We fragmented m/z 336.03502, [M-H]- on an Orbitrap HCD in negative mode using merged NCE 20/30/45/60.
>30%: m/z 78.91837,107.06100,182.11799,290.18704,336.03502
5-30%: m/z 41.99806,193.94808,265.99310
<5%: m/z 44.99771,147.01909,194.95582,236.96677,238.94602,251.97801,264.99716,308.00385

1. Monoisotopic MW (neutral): 337.0426
2. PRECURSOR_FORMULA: C14H15BrN3O2-
3. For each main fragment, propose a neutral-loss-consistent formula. 265.99310 C10H9BrN3O-, 194.95582 C7H4BrN2-, 193.94808 C7H3BrN2-, 78.91837 Br-, 41.99806 CNO-
4. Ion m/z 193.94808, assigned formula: C7H3BrN2-
5. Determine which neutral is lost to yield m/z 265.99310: C4H6O
6. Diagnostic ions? 78.91837 = bromide, 41.99806 = cyanate
7. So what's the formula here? C14H16BrN3O2
8. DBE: 8
9. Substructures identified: amide; alcohol; benzene ring; imidazole; aryl bromide
10. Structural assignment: CN(CC1(O)CCC1)C(=O)c1cc(Br)cc2[nH]cnc12
11. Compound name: 6-bromo-N-[(1-hydroxycyclobutyl)methyl]-N-methyl-1H-1,3-benzodiazole-4-carboxamide
